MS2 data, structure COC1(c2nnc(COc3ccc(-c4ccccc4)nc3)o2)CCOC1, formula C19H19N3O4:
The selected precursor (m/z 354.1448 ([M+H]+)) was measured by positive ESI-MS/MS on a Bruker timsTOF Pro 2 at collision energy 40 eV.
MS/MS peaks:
intense (>30%): [172.0761	171.0684	143.0737]
moderate (5-30%): [254.0935	211.0870	184.0767	156.0814]
Collision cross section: 184.0
